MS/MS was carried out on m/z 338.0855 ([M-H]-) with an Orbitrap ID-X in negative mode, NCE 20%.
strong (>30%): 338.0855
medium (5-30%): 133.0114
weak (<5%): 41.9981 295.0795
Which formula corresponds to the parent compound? C19H17NO3S. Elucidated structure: CCCOC(=O)c1ccc(NC(=O)c2csc3ccccc23)cc1.
